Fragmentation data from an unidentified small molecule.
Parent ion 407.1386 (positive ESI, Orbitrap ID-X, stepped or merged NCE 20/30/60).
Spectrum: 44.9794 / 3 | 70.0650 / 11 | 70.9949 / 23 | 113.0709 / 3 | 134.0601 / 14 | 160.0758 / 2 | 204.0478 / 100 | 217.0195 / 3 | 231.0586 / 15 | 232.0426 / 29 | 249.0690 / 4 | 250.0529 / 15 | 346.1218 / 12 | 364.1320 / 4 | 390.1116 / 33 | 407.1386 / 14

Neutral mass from [M+H]+: 407.1386 - 1.0073 = 406.1313 Da.
5 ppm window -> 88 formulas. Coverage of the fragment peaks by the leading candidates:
C10H24ClFN8O4S -0.1 ppm, 94%
C12H21F3N4O8 +0.4 ppm, 84%
C18H22N4O5S +0.6 ppm, 100%
C16H24F2N4O2S2 +1.1 ppm, 83%
C11H22N10O3S2 -1.1 ppm, 81%
Formula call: C18H22N4O5S | +0.6 ppm | RDBE 10
Explaining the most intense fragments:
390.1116 C18H20N3O5S+, loss of ammonia (H3N)
364.1320 C17H22N3O4S+, loss of isocyanic acid (CHNO)
346.1218 C17H20N3O3S+, loss of CH3NO2
249.0690 C12H13N2O2S+, loss of C6H10N2O3
232.0426 C12H10NO2S+, loss of C6H13N3O3
231.0586 C12H11N2OS+, loss of C6H12N2O4
204.0478 C11H10NOS+, loss of C7H13N3O4
70.0650 C4H8N+, loss of C14H15N3O5S
Fragmentation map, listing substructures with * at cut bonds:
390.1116 *C(=O)NCCCC(NC(=O)Cc1csc(-c2ccccc2OC)n1)C(=O)O
364.1320 *NCCCC(NC(=O)Cc1csc(-c2ccccc2OC)n1)C(=O)O
249.0690 *NC(=O)Cc1csc(-c2ccccc2OC)n1
232.0426 *C(=O)Cc1csc(-c2ccccc2OC)n1
The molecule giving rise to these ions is COc1ccccc1-c1nc(CC(=O)NC(CCCNC(N)=O)C(=O)O)cs1 (C18H22N4O5S).
